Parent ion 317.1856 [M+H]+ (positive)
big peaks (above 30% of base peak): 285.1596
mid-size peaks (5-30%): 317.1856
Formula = C18H24N2O3
Neutral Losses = CH4O (methanol) to 285.1596
Name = N-[1-(2-METHOXYETHYL)-2-OXO-1,2,3,4-TETRAHYDROQUINOLIN-6-YL]CYCLOPENTANECARBOXAMIDE
Smiles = COCCN1C(=O)CCc2cc(NC(=O)C3CCCC3)ccc21
Instrument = Orbitrap ID-X
Collision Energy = 20% (normalized)
